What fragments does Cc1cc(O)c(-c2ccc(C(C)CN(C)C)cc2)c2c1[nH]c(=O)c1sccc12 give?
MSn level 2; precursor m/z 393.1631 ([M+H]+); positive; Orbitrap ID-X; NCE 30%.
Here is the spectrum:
```text
393.164=179 [C23H25N2O2S+]
348.154=46
348.105=999 [C21H18NO2S+]
320.074=391 [C19H14NO2S+]
315.126=91
306.059=142 [C18H12NO2S+]
58.065=91 [C3H8N+]
```
